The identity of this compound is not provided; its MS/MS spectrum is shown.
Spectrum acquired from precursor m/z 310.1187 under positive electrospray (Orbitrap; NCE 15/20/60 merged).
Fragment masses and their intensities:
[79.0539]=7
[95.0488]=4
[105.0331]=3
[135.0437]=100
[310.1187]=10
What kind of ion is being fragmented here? [M+H]+. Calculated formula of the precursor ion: C17H16N3O3+. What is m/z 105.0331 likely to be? C7H5O+. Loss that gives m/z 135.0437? C9H9N3O. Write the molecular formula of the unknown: C17H15N3O3. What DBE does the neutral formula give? 12. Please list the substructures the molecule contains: amide, benzene ring, pyridine, imidazole. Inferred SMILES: c1c(C(=O)NCc2ccc3c(c2)OCO3)nc2ccc(C)cn12. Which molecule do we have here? N-[(2H-1,3-BENZODIOXOL-5-YL)METHYL]-6-METHYLIMIDAZO[1,2-A]PYRIDINE-2-CARBOXAMIDE.
